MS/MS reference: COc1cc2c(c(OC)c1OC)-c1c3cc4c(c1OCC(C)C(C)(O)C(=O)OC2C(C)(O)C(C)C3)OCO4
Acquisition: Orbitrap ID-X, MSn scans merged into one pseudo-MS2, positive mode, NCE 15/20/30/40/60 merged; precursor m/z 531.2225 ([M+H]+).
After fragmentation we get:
85.0645 | 7
177.0543 | 6
285.0780 | 3
307.0982 | 4
311.0948 | 4
326.1171 | 5
337.1086 | 18
341.1025 | 10
352.1309 | 6
357.1330 | 4
371.1483 | 7
383.1487 | 30
401.1592 | 100
451.2471 | 6
485.2160 | 12
